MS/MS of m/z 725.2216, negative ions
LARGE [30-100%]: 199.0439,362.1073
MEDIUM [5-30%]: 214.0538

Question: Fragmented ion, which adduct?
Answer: [2M-H]-
Question: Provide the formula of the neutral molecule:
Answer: C18H21NO5S
Question: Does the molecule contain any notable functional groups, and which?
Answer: carboxylic acid, methoxy, sulfonamide, benzene ring
Question: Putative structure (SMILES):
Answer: c1c(C)c(OC)cc(C)c1S(=O)(=O)NC(Cc1ccccc1)C(=O)O
Question: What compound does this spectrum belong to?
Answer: (2S)-2-(4-methoxy-2,5-dimethylbenzenesulfonamido)-3-phenylpropanoic acid
Question: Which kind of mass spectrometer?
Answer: Bruker timsTOF Pro 2
Question: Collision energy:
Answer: 20/40/60 eV combined
Question: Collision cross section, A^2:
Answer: 253.8
